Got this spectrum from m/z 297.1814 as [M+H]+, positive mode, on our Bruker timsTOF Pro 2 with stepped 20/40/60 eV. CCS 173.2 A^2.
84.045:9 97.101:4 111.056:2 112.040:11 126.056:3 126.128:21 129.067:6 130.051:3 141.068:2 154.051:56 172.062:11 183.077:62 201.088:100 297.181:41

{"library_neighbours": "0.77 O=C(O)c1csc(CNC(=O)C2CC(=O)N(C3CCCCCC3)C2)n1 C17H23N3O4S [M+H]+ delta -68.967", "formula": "C15H24N2O4", "fragments": "201.088 C8H13N2O4+; 183.077 C8H11N2O3+; 172.062 C7H10NO4+; 154.051 C7H8NO3+; 129.067 C5H9N2O2+; 126.128 C8H16N+; 112.040 C5H6NO2+; 84.045 C4H6NO+", "smiles": "O=C(O)CCNC(=O)C1CC(=O)N(C2CCCCCC2)C1"}
